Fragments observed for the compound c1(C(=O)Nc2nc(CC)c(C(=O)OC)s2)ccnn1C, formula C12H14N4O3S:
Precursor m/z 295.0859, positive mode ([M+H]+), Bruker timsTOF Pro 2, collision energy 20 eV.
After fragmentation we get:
83.060	4	C4H7N2+
109.040	76	C5H5N2O+
188.038	2
213.033	48	C8H9N2O3S+
215.029	4
277.075	10	C12H13N4O2S+
295.086	100	C12H15N4O3S+
CCS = 167.6
